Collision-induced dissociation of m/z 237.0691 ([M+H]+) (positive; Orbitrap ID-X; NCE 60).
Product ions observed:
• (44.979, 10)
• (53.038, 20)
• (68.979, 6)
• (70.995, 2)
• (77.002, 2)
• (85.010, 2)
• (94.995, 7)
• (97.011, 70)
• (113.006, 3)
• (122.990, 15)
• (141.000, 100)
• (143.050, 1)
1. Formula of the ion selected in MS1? C11H13N2O2S+
2. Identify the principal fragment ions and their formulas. 141.000 C6H5O2S+, 122.990 C6H3OS+, 97.011 C5H5S+
3. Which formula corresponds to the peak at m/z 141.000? C6H5O2S+
4. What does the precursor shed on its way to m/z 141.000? C5H8N2
5. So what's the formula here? C11H12N2O2S
6. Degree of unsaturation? 7
7. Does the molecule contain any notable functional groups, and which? carboxylic acid, thiophene, pyrazole
8. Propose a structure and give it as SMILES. Cc1cc(C)n(Cc2csc(C(=O)O)c2)n1
